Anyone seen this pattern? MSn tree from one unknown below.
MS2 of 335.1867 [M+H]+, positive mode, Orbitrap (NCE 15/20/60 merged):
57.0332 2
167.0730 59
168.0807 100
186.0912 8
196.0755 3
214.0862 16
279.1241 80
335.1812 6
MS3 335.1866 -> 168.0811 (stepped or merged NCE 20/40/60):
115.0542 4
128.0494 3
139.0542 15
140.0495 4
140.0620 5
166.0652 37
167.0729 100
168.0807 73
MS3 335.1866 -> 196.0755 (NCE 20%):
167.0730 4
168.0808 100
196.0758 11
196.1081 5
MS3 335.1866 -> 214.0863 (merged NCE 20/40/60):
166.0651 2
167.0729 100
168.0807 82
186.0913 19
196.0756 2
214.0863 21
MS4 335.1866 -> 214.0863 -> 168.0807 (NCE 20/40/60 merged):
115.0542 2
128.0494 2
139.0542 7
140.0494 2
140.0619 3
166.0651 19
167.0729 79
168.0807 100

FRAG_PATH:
C20H23N4O+ -(C8H13N3O)-> C12H10N+
C20H23N4O+ -(C7H13N3)-> C13H10NO+
FORMULA	C20H22N4O
SMILES	CC(C)(C)n1nccc1NC(=O)c1nc2ccccc2cc1C1CC1
